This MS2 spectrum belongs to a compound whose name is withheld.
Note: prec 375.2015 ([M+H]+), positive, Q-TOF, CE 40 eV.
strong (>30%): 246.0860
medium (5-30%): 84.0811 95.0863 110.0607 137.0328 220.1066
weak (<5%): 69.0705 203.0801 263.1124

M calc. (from [M+H]+): 375.2015 - 1.0073 = 374.1942 Da
Formula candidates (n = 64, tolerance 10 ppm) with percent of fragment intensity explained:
C14H26F4N4O3 +0.3 ppm, 100%
C13H27N8O3P -0.4 ppm, 100%
C19H26N4O4 -3.2 ppm, 100%
C17H25F3N4O2 +3.4 ppm, 100%
C15H22N10O2 +4.0 ppm, 100%
Fragment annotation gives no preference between C17H25F3N4O2 and C19H26N4O4; C17H25F3N4O2 is the formula (+3.4 ppm, RDBE 6).
Given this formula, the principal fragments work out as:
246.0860 C10H11F3N3O+, loss of C7H15NO
220.1066 C9H13F3N3+, loss of C8H13NO2
203.0801 C9H10F3N2+, loss of C8H16N2O2
137.0328 C4H4F3N2+, loss of C13H22N2O2
95.0863 C7H11+, loss of C10H15F3N4O2
84.0811 C5H10N+, loss of C12H16F3N3O2; tetrahydropyridinium (piperidine type)
Result: N-(2,2-dimethyloxan-4-yl)-4-[3-(trifluoromethyl)-1H-pyrazol-1-yl]piperidine-1-carboxamide | C17H25F3N4O2 | CC1(C)CC(NC(=O)N2CCC(n3ccc(C(F)(F)F)n3)CC2)CCO1
